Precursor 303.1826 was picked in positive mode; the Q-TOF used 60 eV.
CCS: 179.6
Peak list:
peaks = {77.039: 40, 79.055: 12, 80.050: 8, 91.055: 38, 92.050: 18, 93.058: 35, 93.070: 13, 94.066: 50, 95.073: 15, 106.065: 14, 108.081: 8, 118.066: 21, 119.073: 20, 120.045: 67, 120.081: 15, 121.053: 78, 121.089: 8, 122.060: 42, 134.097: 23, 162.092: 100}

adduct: [M+H]+
formula: C16H22N4O2
smiles: COCCn1cc(NC(=O)c2cc(C)n(C3CC3)c2C)cn1
name: 1-cyclopropyl-N-[1-(2-methoxyethyl)-1H-pyrazol-4-yl]-2,5-dimethyl-1H-pyrrole-3-carboxamide
